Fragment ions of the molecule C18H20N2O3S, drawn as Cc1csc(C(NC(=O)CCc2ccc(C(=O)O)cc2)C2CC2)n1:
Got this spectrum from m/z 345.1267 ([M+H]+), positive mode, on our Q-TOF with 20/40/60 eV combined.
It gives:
m/z 112.022, intensità 4 "C5H6NS+"
m/z 113.029, intensità 2 "C5H7NS+"
m/z 119.073, intensità 2 "C8H9N+"
m/z 137.030, intensità 29 "C7H7NS+"
m/z 150.038, intensità 28 "C8H8NS+"
m/z 152.054, intensità 100 "C8H10NS+"
m/z 345.128, intensità 11 "C18H21N2O3S+"
Collision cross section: 174.6
